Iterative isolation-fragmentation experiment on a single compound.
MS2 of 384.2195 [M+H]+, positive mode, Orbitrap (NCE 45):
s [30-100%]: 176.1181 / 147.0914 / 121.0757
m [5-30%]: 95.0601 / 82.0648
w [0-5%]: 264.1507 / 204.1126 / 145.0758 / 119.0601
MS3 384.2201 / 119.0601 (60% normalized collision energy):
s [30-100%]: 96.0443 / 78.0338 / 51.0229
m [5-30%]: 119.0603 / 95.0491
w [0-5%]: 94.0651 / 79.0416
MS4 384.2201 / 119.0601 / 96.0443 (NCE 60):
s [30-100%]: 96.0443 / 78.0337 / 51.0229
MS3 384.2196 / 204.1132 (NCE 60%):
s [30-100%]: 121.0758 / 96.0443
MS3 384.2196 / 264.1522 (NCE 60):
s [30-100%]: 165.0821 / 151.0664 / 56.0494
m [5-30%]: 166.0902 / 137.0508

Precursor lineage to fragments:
C21H27FN5O+, minus C14H20FN3O gives C7H7N2+
C21H27FN5O+, minus C10H13FN2 gives C11H14N3O+
C21H27FN5O+, minus C7H8N2 gives C14H19FN3O+
Formula	C21H26FN5O
Smiles	CN1CCCN(C(=O)CN2CCN(c3ccccn3)CC2)c2ccc(F)cc21
